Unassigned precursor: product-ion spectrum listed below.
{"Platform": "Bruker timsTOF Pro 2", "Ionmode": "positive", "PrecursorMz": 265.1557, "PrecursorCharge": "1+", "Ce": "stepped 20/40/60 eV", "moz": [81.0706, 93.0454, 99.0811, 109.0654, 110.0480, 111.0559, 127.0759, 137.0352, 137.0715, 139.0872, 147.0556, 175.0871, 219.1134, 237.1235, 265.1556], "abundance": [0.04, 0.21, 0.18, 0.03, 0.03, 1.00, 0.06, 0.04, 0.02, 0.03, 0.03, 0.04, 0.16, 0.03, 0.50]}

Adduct [M+H]+ -> M = 265.1557 - 1.0073 = 264.1484 Da
At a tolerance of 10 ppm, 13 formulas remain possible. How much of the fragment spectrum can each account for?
C7H20N8OS +1.3 ppm, 69%
C14H20N2O3 +3.9 ppm, 100%
C8H21N6O2P +7.8 ppm, 84%
C7H17FN8O2 +9.7 ppm, 86%
C9H18F2N6O -9.8 ppm, 71%
The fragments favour C14H20N2O3 (+3.9 ppm; RDBE 6).
Going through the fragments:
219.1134 C12H15N2O2+, loss of ethanol (C2H6O)
175.0871 C10H11N2O+, loss of C4H10O2
137.0352 C6H5N2O2+, loss of C8H16O
127.0759 C7H11O2+, loss of C7H10N2O
111.0559 C5H7N2O+, loss of C9H14O2
110.0480 C5H6N2O+, loss of C9H15O2
99.0811 C6H11O+, loss of C8H10N2O2
93.0454 C5H5N2+, loss of C9H16O3
81.0706 C6H9+, loss of C8H12N2O3
Identified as CCOc1ncccc1NC(=O)C1CCCOC1C (molecular formula C14H20N2O3).
